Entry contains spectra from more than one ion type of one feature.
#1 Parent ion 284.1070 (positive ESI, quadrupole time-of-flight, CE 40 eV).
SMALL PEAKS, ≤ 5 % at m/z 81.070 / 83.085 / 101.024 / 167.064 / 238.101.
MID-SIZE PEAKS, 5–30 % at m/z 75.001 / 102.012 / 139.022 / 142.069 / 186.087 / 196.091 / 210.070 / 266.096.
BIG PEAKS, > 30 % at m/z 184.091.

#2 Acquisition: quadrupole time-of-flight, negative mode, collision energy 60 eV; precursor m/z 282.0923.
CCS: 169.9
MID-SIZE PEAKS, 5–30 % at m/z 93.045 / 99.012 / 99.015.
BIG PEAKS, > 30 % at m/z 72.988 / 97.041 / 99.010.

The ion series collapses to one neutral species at 283.0997 from 284.1070 as [M+H]+; 283.0996 from 282.0923 as [M-H]-.
1. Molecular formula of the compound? C12H17N3O3S
2. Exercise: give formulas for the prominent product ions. from the [M-H]- precursor, 99.010 C4H3O3-
3. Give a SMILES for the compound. O=C(O)CCC(=O)Nc1nnc(C2CCCCC2)s1
